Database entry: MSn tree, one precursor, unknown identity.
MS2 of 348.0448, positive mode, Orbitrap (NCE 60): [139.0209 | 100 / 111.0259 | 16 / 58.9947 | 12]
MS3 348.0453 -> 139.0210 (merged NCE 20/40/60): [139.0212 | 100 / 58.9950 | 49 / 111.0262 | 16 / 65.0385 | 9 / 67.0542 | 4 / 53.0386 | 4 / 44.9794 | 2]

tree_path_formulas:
C13H15N3NaO3S2+ -(C6H8N3NaO2S)-> C7H7OS+
So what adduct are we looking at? [M+Na]+. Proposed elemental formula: C13H15N3O3S2. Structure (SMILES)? Cc1scc(C(=O)NS(=O)(=O)c2cnc3n2CCC3)c1C.
